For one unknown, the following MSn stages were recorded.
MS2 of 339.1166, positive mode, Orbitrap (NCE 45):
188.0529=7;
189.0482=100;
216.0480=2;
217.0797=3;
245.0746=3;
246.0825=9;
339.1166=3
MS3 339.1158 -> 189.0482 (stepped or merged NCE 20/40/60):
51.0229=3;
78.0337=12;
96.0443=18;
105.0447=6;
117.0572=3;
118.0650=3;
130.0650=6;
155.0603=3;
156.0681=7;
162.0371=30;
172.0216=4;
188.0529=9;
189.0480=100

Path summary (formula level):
C19H19N2O2S+ -(C9H10O2)-> C10H9N2S+
Which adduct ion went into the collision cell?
[M+H]+
MolecularFormula:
C19H18N2O2S
Enter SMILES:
CC(Oc1ccccc1)C(=O)NCc1ccnc(-c2ccsc2)c1
